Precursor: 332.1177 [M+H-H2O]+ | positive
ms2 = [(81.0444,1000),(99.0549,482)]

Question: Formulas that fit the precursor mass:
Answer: C15H19N5O3S (+0.4 ppm), C16H25Cl2NO3 (-0.5 ppm), C17H20ClF4N (-3.0 ppm), C17H20ClN3O3 (+4.8 ppm); 42 CHNOPSFCl formulas within 5 ppm
Question: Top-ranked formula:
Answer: C15H19N5O3S
Question: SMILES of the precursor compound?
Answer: CC(C)(O)CNS(=O)(=O)c1ccc(C#N)cc1NCc1ccn[nH]1
Question: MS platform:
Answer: Orbitrap ID-X
Question: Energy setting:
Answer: 60% (normalized)
